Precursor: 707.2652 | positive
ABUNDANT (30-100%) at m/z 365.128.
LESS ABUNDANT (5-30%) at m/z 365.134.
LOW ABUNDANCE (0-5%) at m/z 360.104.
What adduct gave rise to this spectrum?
[2M+Na]+
Enter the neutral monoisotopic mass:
342.1391
Formula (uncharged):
C16H20F2N2O4
Which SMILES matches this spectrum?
CC1CN(C(=O)NCCOc2ccc(F)cc2F)CCC1C(=O)O
Which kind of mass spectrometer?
Bruker timsTOF Pro 2
Which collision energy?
40 eV
CCS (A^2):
243.3
